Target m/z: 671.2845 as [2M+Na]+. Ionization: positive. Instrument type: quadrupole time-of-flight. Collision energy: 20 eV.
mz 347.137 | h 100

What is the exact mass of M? 324.1474. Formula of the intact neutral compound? C19H20N2O3.
